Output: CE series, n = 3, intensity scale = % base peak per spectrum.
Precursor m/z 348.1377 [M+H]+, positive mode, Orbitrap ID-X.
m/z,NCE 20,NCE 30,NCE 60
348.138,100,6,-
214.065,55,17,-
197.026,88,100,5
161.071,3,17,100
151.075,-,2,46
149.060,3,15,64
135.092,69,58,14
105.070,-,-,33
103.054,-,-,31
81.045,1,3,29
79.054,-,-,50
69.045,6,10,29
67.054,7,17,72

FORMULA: C17H21N3O3S
SMILES: CC1Cc2cc(S(=O)(=O)NC3CC(Cn4cccn4)C3)ccc2O1
